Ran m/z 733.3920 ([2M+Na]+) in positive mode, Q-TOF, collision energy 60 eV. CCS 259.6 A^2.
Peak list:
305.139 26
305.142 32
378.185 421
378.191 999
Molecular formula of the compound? C19H25N5O2. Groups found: amide; alcohol; pyridine; piperidine; pyrimidine. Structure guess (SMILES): CNC(=O)CC1(O)CCCN(c2nc(-c3cccnc3)nc(C)c2C)C1.
